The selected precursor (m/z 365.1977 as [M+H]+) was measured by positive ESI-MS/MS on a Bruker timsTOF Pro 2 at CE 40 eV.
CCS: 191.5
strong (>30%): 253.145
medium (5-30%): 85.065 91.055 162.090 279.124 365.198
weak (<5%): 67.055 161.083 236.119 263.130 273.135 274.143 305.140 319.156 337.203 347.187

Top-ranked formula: C21H24N4O2. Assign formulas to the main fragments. 347.187 C21H23N4O+; 279.124 C16H15N4O+; 274.143 C14H18N4O2+; 253.145 C15H17N4+; 236.119 C15H14N3+; 161.083 C8H9N4+; 91.055 C7H7+; 85.065 C5H9O+. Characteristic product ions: 91.055 = benzyl/tropylium. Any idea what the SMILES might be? Cc1c(C)n(Cc2ccccc2)c2ncnc(NC(=O)C3CCCCO3)c12.
